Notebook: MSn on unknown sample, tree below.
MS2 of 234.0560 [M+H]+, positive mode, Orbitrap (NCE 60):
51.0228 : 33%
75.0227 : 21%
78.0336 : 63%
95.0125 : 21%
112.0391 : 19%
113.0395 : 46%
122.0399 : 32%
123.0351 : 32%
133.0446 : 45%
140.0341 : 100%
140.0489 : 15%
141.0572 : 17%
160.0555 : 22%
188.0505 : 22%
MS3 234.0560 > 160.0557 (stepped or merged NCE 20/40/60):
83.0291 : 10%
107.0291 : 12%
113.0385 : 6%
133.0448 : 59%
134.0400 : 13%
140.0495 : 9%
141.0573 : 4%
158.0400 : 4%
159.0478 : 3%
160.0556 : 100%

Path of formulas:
C12H9FNO3+ -(C2H2O3)-> C10H7FN+
- Predicted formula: C12H8FNO3
- Which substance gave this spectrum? 1-(3-fluorophenyl)-6-oxo-1,6-dihydropyridine-3-carboxylic acid
- Structure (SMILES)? O=C(O)c1ccc(=O)n(-c2cccc(F)c2)c1
